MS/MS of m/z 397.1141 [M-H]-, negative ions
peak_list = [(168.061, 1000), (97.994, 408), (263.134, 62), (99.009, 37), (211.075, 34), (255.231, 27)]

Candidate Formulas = C11H23Cl2F3N6O2 (+0.5 ppm), C14H26F4O4S2 (+1.3 ppm), C17H20F2N4O3S (-2.6 ppm), C12H24ClN6O5P (-5.2 ppm); 177 CHNOPSFCl formulas within 10 ppm
Formula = C17H20F2N4O3S
Fragments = 97.994 C3H2N2S-
Smiles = COc1ccc(CNC(=O)N2CCN(c3nccs3)CC2)c(OC(F)F)c1
Instrument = Bruker timsTOF Pro 2
Collision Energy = 40 eV
Ccs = 193.3
